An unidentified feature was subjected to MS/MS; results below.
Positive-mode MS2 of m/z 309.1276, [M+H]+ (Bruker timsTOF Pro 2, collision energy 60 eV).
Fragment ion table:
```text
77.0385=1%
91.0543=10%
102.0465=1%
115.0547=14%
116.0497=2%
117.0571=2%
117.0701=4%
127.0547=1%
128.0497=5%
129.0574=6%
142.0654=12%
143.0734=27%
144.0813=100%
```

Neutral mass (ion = [M+H]+): 309.1276 - 1.0073 = 308.1203 Da.
41 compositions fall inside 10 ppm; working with C15H20N2O3S (+2.8 ppm; RDBE 7).
Major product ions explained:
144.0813 C10H10N+, loss of C5H11NO3S
143.0734 C10H9N+, loss of C5H12NO3S
142.0654 C10H8N+, loss of C5H13NO3S
129.0574 C9H7N+, loss of C6H14NO3S
115.0547 C9H7+, loss of C6H14N2O3S
Everything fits CCS(=O)(=O)CCNC(=O)Cc1c[nH]c2cc(C)ccc12, a C15H20N2O3S molecule.
